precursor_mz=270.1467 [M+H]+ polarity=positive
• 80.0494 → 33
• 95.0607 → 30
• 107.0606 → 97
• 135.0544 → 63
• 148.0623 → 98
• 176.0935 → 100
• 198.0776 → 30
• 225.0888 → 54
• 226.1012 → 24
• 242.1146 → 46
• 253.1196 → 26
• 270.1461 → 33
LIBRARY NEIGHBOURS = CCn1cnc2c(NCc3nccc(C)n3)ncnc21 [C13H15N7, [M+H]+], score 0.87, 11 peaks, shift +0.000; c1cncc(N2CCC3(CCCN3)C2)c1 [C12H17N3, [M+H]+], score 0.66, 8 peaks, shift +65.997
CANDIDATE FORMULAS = C10H24FN3S2 (-0.5 ppm), C10H24NO5P (+0.8 ppm), C13H15N7 (+2.0 ppm), C12H20ClN5 (-4.8 ppm), C12H25ClFNS (+5.2 ppm); 17 CHNOPSFCl formulas within 10 ppm
FORMULA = C13H15N7
PRECURSOR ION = C13H16N7+
SMILES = CCn1cnc2c(NCc3ncc(C)cn3)ncnc21
NAME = 9-ethyl-N-[(5-methylpyrimidin-2-yl)methyl]-9H-purin-6-amine
INSTRUMENT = Bruker timsTOF Pro 2
COLLISION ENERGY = 40 eV
CCS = 160.3
